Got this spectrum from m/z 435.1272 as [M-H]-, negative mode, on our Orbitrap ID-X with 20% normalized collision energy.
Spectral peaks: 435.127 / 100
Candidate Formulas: C23H18F2N4O3 (-0.5 ppm), C15H29ClO12 (-0.6 ppm), C17H23ClF6N2O2 (-1.7 ppm), C10H22F6N6O4S (+4.0 ppm); 126 CHNOPSFCl formulas within 5 ppm
Formula: C23H18F2N4O3
Groups: amide; benzene ring; pyrazole; pyrimidine; aryl fluoride
Smiles: O=C(COc1ccc(F)c(F)c1)N1CCc2c(nc3cc(-c4ccccc4)[nH]n3c2=O)C1
Name: 6-[2-(3,4-difluorophenoxy)acetyl]-2-phenyl-5,6,7,8-tetrahydropyrazolo[1,5-a]pyrido[3,4-d]pyrimidin-9(1H)-one
